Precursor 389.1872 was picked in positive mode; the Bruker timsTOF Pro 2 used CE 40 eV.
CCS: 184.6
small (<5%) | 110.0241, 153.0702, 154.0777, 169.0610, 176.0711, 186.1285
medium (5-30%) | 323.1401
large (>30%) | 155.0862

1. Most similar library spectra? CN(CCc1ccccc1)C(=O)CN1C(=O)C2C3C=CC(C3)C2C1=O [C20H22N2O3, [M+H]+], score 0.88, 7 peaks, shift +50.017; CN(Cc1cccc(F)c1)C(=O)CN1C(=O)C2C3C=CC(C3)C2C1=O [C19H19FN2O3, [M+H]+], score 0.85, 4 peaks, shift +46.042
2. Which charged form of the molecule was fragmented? [M+H]+
3. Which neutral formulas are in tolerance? C24H24N2O3 (+3.2 ppm), C13H32N4O5S2 (-3.8 ppm), C14H22F2N8O3 (+4.2 ppm), C17H31ClF2O5 (-7.4 ppm); 96 CHNOPSFCl formulas within 10 ppm
4. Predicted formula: C24H24N2O3
5. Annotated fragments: 323.1401 C19H19N2O3+; 155.0862 C12H11+; 153.0702 C12H9+
6. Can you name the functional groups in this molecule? amide; imide; benzene ring
7. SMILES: O=C(CN1C(=O)C2C3C=CC(C3)C2C1=O)N(C)CCc1cccc2ccccc12
